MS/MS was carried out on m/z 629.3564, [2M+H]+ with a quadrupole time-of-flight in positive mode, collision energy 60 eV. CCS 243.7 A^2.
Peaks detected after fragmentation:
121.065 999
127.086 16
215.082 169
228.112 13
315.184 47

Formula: C17H22N4O2
Precursor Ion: C34H45N8O4+
Groups: amide; methoxy; primary amine; benzene ring; pyrrolidine; pyrazole
Smiles: n1(Cc2ccc(OC)cc2)cc(C(=O)N2CCC(CN)C2)cn1
